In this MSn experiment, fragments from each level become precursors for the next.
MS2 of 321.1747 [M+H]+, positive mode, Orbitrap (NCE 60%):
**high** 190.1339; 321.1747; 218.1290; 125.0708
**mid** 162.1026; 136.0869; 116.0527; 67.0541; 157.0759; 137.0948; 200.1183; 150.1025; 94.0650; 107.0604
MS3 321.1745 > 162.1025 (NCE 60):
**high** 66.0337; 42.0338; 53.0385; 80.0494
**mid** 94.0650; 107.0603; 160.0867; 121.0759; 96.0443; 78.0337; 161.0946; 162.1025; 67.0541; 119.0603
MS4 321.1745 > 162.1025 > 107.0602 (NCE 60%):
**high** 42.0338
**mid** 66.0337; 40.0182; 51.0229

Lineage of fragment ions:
C16H25N4OS+ -(C7H13NOS)-> C9H12N3+ -(C3H5N)-> C6H7N2+
formula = C16H24N4OS
smiles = C1CSCCN1C(=O)C1CCCN(c2cc(C)nc(C)n2)C1
